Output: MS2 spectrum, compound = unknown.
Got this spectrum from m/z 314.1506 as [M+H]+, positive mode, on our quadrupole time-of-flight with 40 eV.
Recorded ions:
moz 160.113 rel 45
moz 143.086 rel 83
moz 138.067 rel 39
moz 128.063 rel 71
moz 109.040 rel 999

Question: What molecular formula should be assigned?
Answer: C17H19N3O3
Question: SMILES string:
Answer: Cc1cc(C(=O)N2CCC(C(=O)O)(c3ccccc3)CC2)n[nH]1
